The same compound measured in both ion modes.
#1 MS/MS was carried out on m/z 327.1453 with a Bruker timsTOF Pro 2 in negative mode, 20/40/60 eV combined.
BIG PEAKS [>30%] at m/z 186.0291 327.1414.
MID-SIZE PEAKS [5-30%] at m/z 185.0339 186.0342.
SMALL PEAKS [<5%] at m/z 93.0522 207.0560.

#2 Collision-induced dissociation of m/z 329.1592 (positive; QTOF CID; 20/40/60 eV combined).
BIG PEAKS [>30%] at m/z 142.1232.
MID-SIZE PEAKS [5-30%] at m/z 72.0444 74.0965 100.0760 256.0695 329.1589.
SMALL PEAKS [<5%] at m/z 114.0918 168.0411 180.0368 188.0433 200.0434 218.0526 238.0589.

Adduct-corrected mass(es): 328.1526 from 327.1453 as [M-H]-; 328.1519 from 329.1592 as [M+H]+.
Determine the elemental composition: C15H19F3N4O. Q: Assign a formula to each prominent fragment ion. from the [M+H]+ precursor, 256.0695 C11H9F3N3O+, 142.1232 C8H16NO+, 100.0760 C5H10NO+, 74.0965 C4H12N+, 72.0444 C3H6NO+. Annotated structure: CCN(CC)C(=O)CCCNc1nc(C(F)(F)F)ccc1C#N.
